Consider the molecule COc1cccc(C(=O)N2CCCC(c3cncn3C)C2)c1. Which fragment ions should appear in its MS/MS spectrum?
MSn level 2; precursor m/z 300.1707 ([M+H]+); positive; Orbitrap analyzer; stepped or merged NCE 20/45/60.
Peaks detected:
strong (>30%): 300.1710 [C17H22N3O2+] 135.0440 [C8H7O2+]
medium (5-30%): 125.0594 95.0489 [C6H7O+]
weak (<5%): 149.1073 [C9H13N2+] 107.0489 [C7H7O+] 105.0444 [C6H5N2+]
